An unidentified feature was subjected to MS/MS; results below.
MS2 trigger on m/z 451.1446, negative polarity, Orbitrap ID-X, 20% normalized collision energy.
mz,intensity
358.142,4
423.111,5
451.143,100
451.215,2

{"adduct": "[M-H]-", "formula": "C23H24N4O4S", "smiles": "CCOc1ccc(S(=O)(=O)Nc2ccc(-c3cn4ccc(C)nc4n3)cc2)c(OCC)c1"}
